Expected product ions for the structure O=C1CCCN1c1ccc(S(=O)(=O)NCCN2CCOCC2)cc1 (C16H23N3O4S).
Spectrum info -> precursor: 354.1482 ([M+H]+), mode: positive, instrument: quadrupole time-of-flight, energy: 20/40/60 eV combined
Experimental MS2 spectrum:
- Strong: 354.149 [C16H24N3O4S+] / 160.076 [C10H10NO+] / 114.092 [C6H12NO+]
- Medium: 100.076 [C5H10NO+] / 176.071 / 224.038 [C10H10NO3S+] / 117.060
- Weak: 132.045 [C8H6NO+]
